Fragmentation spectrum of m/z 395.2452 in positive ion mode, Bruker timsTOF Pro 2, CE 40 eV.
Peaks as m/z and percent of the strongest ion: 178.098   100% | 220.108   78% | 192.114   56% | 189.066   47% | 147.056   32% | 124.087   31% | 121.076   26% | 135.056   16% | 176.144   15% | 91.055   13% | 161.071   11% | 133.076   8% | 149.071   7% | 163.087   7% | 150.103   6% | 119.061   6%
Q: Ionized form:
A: [M+H]+
Q: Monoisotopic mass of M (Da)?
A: 394.2369
Q: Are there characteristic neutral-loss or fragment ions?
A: 91.055 = benzyl/tropylium
Q: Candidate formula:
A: C23H30N4O2
Q: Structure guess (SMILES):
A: CN1C(=O)CCC(C(=O)N2CCC(Cc3ccccc3)CC2)C1c1cnn(C)c1
